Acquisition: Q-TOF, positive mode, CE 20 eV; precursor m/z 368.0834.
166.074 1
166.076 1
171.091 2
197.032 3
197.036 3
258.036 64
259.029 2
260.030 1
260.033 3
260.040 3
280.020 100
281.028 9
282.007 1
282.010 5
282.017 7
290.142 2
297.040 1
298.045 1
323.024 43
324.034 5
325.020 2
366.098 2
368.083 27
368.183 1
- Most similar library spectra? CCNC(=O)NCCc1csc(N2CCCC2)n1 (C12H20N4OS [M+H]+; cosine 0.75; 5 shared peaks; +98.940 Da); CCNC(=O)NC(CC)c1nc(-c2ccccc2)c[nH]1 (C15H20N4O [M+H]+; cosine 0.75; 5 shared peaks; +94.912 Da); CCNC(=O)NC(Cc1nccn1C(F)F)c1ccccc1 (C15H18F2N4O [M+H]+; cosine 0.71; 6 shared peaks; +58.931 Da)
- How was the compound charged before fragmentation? [M+Na]+
- Exact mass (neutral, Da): 345.0929
- Possible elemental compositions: C9H20FN5O4S2 (+0.3 ppm), C12H19N5O3S2 (+3.6 ppm), C17H19N3OS2 (-8.0 ppm), C20H12FN3O2 (+8.2 ppm); 82 CHNOPSFCl formulas within 10 ppm
- Molecular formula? C12H19N5O3S2
- Structural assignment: CCNC(=O)NC(=O)C(C)Sc1nnc(N2CCOCC2)s1
